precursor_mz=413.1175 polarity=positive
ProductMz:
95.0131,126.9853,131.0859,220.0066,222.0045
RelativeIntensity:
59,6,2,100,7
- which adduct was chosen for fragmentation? [M+H]+
- From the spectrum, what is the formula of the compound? C21H20N2O5S
- Determine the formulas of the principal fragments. 220.0066 C10H6NO3S+, 95.0131 C5H3O2+
- Functional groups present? carboxylic acid, amide, benzene ring, furan, thiophene
- Annotated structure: Cc1ccc(CC(CNC(=O)c2ccc(NC(=O)c3ccco3)s2)C(=O)O)cc1
- What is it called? 3-{[5-(furan-2-amido)thiophen-2-yl]formamido}-2-[(4-methylphenyl)methyl]propanoic acid
- Which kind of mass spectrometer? Bruker timsTOF Pro 2
- Which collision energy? 40 eV
- CCS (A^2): 195.6
